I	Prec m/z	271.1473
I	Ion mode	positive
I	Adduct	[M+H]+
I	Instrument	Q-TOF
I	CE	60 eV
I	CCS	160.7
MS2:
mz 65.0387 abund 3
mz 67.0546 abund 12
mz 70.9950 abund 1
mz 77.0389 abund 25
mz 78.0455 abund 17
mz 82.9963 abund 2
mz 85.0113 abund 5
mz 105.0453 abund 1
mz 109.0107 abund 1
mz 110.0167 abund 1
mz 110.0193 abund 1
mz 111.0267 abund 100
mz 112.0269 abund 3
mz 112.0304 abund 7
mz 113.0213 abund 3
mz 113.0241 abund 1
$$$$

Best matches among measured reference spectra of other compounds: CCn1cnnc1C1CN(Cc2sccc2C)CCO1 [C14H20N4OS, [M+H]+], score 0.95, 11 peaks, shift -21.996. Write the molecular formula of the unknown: C13H22N2O2S. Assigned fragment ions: 111.0267 C6H7S+, 85.0113 C4H5S+, 67.0546 C5H7+. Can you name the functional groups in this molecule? alcohol, urea, thiophene. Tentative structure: Cc1ccsc1CNC(=O)NC(CO)CC(C)C.
